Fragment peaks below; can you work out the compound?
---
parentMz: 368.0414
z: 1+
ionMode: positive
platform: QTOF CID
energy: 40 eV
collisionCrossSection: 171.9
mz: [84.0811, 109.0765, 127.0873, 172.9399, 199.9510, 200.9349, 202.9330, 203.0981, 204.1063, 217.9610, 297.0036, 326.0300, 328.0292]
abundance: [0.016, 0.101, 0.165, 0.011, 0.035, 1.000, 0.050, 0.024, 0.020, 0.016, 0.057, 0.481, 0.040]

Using [M+H]+, the arithmetic 368.0414 - 1.0073 gives 367.0341 Da for M.
The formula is C15H15BrFN3O2 (+2.6 ppm, RDBE 9).
Sub-formulas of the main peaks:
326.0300 C13H14BrFN3O+, loss of ketene (C2H2O)
297.0036 C12H11BrFN2O+, loss of C3H5NO
109.0765 C6H9N2+, loss of C9H7BrFNO2
Fragment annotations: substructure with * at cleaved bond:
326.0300 *N1CCCC(c2noc(-c3ccc(Br)cc3F)n2)C1
Identified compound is 1-{3-[5-(4-bromo-2-fluorophenyl)-1,2,4-oxadiazol-3-yl]piperidin-1-yl}ethan-1-one; C15H15BrFN3O2; CC(=O)N1CCCC(c2noc(-c3ccc(Br)cc3F)n2)C1
